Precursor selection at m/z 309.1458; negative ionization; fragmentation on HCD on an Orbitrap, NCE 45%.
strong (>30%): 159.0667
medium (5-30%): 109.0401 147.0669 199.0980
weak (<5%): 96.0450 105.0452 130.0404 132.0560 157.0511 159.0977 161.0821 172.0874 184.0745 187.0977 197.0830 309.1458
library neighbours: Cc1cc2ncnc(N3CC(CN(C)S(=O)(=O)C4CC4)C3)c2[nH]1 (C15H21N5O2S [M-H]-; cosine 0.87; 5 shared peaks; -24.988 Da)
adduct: [M-H]-
formula: C16H18N6O
precursor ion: C16H17N6O-
smiles: Cc1ccc(=O)n(CC2CN(c3ncnc4cc(C)[nH]c34)C2)n1
